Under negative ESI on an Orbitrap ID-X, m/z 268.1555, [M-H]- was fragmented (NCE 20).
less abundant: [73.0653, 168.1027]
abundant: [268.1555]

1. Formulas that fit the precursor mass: C14H23NO4 (+0.3 ppm), C12H25F2NOS (+1.1 ppm), C9H24ClN5O2 (+3.4 ppm), C11H24FNO5 (-4.0 ppm); 7 CHNOPSFCl formulas within 5 ppm
2. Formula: C14H23NO4
3. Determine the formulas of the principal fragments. 168.1027 C9H14NO2-; 73.0653 C4H9O-
4. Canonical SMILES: C=CCC1(C(=O)O)CCN(C(=O)OC(C)(C)C)CC1
